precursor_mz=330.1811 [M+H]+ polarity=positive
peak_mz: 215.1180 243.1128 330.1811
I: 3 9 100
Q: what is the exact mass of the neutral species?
329.1739
Formula:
C18H23N3O3
Deduce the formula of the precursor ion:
C18H24N3O3+
Identify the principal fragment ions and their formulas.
243.1128 C14H15N2O2+
Which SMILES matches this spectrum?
C1CN(c2nc3cc(C)ccc3o2)CCC1C(=O)N1CCOCC1
Instrument:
Orbitrap ID-X
Energy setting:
NCE 20
